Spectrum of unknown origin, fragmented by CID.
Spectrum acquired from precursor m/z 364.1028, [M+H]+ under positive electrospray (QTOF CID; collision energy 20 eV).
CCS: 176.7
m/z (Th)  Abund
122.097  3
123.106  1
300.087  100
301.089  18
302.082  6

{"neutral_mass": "363.0952", "precursor_ion": "C15H20F2NO5S+", "fragments": "300.087 C14H16F2NO2S+", "formula": "C15H19F2NO5S", "rdbe": "6", "groups": "carboxylic acid, alcohol, sulfonamide, benzene ring, piperidine, aryl fluoride", "smiles": "CC(C)(C(=O)O)C1(O)CCN(S(=O)(=O)c2cc(F)cc(F)c2)CC1"}
